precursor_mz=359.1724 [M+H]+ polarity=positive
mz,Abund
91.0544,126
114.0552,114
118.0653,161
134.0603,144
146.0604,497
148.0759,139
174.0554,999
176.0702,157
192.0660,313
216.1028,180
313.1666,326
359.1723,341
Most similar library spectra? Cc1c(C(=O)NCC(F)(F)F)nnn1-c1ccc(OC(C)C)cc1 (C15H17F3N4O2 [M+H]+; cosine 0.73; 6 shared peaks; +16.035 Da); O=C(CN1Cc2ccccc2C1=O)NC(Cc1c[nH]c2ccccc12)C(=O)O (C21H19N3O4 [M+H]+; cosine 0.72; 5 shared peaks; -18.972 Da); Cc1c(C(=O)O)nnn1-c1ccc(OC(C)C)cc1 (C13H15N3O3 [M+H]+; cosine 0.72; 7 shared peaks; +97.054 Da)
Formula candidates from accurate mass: C14H29F2N2O2PS (-1.2 ppm), C18H22N4O4 (+2.8 ppm), C14H24FN6O2P (-8.7 ppm); 65 CHNOPSFCl formulas within 10 ppm
Proposed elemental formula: C18H22N4O4
Identify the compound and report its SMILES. C(C)(C)Oc1ccc(-n2nnc(C(=O)N3CCCC3C(=O)O)c2C)cc1
Which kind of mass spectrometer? Bruker timsTOF Pro 2
Energy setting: 20/40/60 eV combined
Collision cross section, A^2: 193.4
